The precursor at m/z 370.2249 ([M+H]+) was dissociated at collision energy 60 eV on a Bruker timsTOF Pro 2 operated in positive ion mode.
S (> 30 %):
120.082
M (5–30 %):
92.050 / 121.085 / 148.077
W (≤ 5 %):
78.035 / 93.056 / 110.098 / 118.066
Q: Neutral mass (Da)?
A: 369.2165
Q: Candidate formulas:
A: C20H27N5O2 (+3.1 ppm), C17H31ClF3N3 (+4.8 ppm), C15H27F4N5O (+6.6 ppm); 34 CHNOPSFCl formulas within 10 ppm
Q: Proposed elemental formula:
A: C20H27N5O2
Q: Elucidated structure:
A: CCn1c(C2C(C3CC3)CCN2C(=O)CCCc2ccccn2)n[nH]c1=O
